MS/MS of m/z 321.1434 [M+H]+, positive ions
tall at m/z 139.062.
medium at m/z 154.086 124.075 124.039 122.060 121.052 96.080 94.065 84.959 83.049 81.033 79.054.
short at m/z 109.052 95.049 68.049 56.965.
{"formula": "C16H20N2O5", "precursor_ion": "C16H21N2O5+", "smiles": "COc1cccc(NC(=O)NCC(C)(O)c2ccco2)c1OC", "instrument": "Orbitrap ID-X", "collision_energy": "NCE 60"}
